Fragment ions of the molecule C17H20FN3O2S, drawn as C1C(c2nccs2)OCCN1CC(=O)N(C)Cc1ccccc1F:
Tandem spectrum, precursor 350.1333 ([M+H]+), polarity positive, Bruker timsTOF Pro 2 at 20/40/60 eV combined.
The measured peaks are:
Mass;I(rel);label
350.1343;844;C17H21FN3O2S+
265.1349;121;C14H18FN2O2+
251.1196;132;C13H16FN2O2+
185.0558;58;
183.0594;999;
155.0642;93;C7H11N2S+
153.0488;58;
112.0220;758;C5H6NS+
109.0452;268;C7H6F+
100.0218;69;C4H6NS+
98.0604;315;C5H8NO+
84.0447;90;C4H6NO+
